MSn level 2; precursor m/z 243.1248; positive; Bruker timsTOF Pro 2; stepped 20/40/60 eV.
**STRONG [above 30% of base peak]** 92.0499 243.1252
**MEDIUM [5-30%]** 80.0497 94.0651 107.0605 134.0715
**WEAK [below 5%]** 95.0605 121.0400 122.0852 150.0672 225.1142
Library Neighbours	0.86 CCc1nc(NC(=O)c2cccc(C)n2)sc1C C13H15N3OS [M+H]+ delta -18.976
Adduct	[M+H]+
Neutral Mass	242.1168
Formula	C13H14N4O
Fragments	134.0715 C7H8N3+; 107.0605 C6H7N2+; 94.0651 C6H8N+; 92.0499 C6H6N+; 80.0497 C5H6N+
Groups	amide, pyridine
Smiles	Cc1cnc(C(=O)N(C)Cc2cccnc2)cn1
